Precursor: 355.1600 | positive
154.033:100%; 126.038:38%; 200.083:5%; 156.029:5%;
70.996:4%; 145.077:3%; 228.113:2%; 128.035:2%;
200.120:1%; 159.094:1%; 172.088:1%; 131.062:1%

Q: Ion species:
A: [M+H]+
Q: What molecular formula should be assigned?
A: C19H22N4OS
Q: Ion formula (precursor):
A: C19H23N4OS+
Q: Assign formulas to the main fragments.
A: 200.083 C11H10N3O+; 154.033 C7H8NOS+; 126.038 C6H8NS+
Q: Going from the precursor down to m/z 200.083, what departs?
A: C8H13NS
Q: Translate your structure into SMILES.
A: C1CN(C(=O)c2sc(CC)nc2C)CCCN1c1ccccc1C#N
Q: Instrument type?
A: Bruker timsTOF Pro 2
Q: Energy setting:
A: 40 eV
Q: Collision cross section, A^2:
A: 180.9
